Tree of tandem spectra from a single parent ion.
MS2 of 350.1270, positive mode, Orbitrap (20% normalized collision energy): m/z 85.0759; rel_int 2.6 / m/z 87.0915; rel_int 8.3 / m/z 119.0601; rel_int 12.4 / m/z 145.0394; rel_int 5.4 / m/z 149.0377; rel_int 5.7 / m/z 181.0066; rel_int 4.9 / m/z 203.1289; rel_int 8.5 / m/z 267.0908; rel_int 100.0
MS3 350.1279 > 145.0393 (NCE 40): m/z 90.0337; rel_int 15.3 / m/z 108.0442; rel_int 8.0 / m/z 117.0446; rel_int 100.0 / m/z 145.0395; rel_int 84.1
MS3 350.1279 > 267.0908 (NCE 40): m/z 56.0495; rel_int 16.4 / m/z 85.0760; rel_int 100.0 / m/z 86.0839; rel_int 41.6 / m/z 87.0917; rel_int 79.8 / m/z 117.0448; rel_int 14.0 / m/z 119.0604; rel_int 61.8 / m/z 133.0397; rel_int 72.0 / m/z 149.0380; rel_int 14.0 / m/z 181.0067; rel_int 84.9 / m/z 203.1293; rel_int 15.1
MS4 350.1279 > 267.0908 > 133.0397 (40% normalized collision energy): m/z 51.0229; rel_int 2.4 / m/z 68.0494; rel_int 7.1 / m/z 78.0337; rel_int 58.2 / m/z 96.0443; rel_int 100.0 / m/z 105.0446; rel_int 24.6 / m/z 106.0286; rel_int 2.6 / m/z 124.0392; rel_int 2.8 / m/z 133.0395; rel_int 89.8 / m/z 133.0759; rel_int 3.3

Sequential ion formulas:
C15H20N5O3S+ -(C4H5NO)-> C11H15N4O2S+
PRECURSOR_TYPE: [M+H]+. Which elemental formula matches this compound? C15H19N5O3S. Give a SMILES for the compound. C=CCNC(=O)N1CCN(S(=O)(=O)c2c[nH]c3ncccc23)CC1.
